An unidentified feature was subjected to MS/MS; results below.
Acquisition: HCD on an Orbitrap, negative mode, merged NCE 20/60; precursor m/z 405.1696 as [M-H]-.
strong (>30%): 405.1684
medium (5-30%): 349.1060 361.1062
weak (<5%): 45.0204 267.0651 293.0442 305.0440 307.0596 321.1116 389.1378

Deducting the [M-H]- adduct from the precursor gives 405.1696 + 1.0073 = 406.1769 Da.
The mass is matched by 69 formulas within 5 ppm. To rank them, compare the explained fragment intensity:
C15H24F2N6O5 -1.8 ppm, 95%
C23H28F2O2S -2.3 ppm, 95%
C25H26O5 -2.8 ppm, 95%
Coverage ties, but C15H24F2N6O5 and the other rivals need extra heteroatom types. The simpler C25H26O5 is right (-2.8 ppm; RDBE 13).
MS2 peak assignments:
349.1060 C21H17O5-, loss of butene (C4H8)
321.1116 C20H17O4-, loss of C5H8O
The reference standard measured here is isolupalbigenin, C25H26O5, CC(C)=CCc1cc(-c2coc3c(CC=C(C)C)c(O)cc(O)c3c2=O)ccc1O.
Assign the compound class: Phenylpropanoids and polyketides > Isoflavonoids > Isoflav-2-enes
